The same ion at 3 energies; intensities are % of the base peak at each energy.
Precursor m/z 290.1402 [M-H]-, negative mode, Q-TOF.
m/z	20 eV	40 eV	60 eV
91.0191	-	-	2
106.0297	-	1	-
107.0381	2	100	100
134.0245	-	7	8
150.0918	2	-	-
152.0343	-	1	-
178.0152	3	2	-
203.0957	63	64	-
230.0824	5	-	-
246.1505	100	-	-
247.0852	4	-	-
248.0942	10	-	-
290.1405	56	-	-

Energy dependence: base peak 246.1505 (C15H20NO2-) at low CE -> 107.0381 (C6H5NO-) at high CE.
Write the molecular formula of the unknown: C16H21NO4
Molecular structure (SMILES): CC(C)Oc1ccc(C(=O)O)cc1NC(=O)C(C)C1CC1
Which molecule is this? 3-(2-cyclopropylpropanamido)-4-(propan-2-yloxy)benzoic acid
